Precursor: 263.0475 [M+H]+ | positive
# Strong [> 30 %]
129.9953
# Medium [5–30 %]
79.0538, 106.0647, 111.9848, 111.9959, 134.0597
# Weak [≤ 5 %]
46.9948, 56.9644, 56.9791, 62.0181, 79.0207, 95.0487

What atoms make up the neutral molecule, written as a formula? C12H10N2O3S. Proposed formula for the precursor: C12H11N2O3S+. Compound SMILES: Cc1cc(NC(=O)c2cscn2)ccc1C(=O)O. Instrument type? Orbitrap ID-X. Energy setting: 60% (normalized).
